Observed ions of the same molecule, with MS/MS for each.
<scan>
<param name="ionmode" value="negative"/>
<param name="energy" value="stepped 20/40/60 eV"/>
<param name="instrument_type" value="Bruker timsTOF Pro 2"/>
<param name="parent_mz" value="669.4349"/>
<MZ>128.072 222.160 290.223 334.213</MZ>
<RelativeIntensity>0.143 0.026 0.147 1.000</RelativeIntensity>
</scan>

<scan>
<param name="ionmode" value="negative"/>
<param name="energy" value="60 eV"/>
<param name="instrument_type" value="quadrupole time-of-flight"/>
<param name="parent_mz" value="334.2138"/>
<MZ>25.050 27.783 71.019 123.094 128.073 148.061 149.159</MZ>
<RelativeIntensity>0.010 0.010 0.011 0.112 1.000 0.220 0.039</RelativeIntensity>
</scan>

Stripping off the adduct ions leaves 335.2211 from 669.4349 as [2M-H]-; 335.2211 from 334.2138 as [M-H]-.
Elemental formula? C18H29N3O3
Peak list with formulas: from the [2M-H]- precursor, 334.213 C18H28N3O3-, 290.223 C17H28N3O-, 128.072 C6H10NO2-
Structure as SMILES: Cc1nn(CC(C)C)c(C)c1CCC(=O)N1CCCC(C(=O)O)C1
